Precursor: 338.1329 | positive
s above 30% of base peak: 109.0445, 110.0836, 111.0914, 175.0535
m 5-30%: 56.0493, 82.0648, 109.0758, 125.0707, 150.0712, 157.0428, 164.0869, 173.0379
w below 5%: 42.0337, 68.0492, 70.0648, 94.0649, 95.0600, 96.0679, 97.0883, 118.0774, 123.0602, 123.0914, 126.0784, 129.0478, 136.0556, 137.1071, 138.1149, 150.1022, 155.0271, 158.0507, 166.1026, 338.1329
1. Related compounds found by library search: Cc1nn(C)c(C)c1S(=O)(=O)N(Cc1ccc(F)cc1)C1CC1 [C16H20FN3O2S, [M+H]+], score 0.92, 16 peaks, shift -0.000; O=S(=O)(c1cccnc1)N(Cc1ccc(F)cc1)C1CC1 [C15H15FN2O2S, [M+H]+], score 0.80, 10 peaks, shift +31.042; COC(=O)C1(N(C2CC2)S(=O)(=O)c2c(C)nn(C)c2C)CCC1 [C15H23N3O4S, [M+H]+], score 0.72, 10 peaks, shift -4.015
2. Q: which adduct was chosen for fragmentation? [M+H]+
3. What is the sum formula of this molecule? C16H20FN3O2S
4. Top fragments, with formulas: 175.0535 C6H11N2O2S+, 173.0379 C6H9N2O2S+, 157.0428 C6H9N2OS+, 150.0712 C9H9FN+, 111.0914 C6H11N2+, 110.0836 C6H10N2+, 109.0445 C7H6F+, 56.0493 C3H6N+
5. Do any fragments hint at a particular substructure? 109.0445 = fluorobenzyl
6. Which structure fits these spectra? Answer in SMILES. Cc1nn(C)c(C)c1S(=O)(=O)N(Cc1ccccc1F)C1CC1
7. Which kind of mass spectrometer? Orbitrap ID-X
8. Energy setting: 45% (normalized)
